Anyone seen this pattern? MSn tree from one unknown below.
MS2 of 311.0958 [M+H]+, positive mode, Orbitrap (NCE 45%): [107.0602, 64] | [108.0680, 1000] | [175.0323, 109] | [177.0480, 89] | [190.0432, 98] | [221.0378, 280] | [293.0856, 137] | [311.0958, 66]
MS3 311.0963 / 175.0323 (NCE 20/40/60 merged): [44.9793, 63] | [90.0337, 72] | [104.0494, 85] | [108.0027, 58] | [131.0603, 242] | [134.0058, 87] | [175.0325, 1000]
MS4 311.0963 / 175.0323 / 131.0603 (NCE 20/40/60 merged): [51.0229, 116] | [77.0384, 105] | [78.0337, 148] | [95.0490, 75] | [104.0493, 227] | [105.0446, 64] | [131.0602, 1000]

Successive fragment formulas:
C16H15N4OS+, minus C7H8N2O gives C9H7N2S+, minus CS gives C8H7N2+
- Which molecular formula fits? C16H14N4OS
- Resolved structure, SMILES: O=C(NCc1ccncc1)c1csc(Nc2ccccc2)n1
